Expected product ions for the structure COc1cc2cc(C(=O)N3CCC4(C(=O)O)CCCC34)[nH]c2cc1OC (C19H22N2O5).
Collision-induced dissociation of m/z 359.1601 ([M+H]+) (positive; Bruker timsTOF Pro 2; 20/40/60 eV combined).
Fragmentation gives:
+++ [>30%]: 136.076 / 149.061 / 204.066 / 359.161. ++ [5-30%]: 77.039 / 91.055 / 93.070 / 176.071 / 182.082. + [<5%]: 95.086 / 107.050 / 110.097 / 134.037 / 138.092 / 161.048 / 341.149.
Collision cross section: 189.1
